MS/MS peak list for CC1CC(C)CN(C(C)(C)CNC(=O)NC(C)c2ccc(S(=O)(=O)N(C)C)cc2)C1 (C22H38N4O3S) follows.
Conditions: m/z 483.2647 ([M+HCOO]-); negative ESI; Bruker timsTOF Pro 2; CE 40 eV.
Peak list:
strong (>30%): 184.044 437.261
medium (5-30%): 141.001 227.088
weak (<5%): 227.085 438.259
Collision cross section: 217.3
